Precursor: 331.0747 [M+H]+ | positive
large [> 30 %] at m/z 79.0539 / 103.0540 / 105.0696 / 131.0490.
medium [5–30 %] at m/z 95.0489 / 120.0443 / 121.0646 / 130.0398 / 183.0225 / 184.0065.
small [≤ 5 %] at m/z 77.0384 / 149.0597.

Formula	C16H14N2O4S
Fragments	131.0490 C9H7O+, 105.0696 C8H9+, 103.0540 C8H7+, 95.0489 C6H7O+, 79.0539 C6H7+
Diagnostic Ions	77.0384 = phenyl
Smiles	N#Cc1ccccc1S(=O)(=O)NCCc1cccc(C(=O)O)c1
Instrument	Orbitrap ID-X
Collision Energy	NCE 60%
